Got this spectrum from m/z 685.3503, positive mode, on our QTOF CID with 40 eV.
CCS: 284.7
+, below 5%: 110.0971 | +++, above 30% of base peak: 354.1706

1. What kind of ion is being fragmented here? [2M+Na]+
2. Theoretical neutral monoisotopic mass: 331.1808
3. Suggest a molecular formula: C17H22FN5O
4. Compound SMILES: CCN1CCC(N(C)C(=O)c2cn(-c3ccc(F)cc3)nn2)CC1
